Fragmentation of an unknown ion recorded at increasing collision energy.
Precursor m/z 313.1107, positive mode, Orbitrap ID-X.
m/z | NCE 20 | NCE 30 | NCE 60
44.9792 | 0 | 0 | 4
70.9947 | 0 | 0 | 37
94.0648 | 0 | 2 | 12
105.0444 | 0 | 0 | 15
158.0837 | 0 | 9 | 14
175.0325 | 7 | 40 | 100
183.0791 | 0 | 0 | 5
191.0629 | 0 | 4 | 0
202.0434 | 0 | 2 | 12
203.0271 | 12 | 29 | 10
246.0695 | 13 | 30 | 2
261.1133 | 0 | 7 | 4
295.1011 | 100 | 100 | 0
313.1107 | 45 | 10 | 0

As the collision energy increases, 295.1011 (C16H15N4S+) gives way to 175.0325 (C9H7N2S+) as the dominant ion.
Adduct: [M+H]+. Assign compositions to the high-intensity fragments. 295.1011 C16H15N4S+; 246.0695 C12H12N3OS+; 203.0271 C10H7N2OS+; 202.0434 C10H8N3S+; 175.0325 C9H7N2S+; 94.0648 C6H8N+. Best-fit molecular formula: C16H16N4OS. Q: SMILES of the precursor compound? O=C(Cc1csc(-c2ccccn2)n1)NCCn1cccc1.
